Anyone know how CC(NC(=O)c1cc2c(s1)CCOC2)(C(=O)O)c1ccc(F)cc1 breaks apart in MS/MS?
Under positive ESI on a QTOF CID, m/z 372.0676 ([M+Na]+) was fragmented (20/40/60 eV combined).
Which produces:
mz,intensity,formula
206.0247,100,C8H9NNaO2S+
372.0699,81,C17H16FNNaO4S+
189.0340,25,
160.0560,5,C10H7FN+
208.0199,4,
160.0507,3,
183.0608,2,
201.1147,2,
Collision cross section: 189.4
